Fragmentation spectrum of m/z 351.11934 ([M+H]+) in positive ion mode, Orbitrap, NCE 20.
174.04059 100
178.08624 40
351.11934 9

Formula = C17H22N2O2S2
Groups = amide; methoxy; thioether; benzene ring; thiazole
Name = 3-[(4-tert-butyl-1,3-thiazol-2-yl)sulfanyl]-N-(4-methoxyphenyl)propanamide
Smiles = COc1ccc(NC(=O)CCSc2nc(C(C)(C)C)cs2)cc1
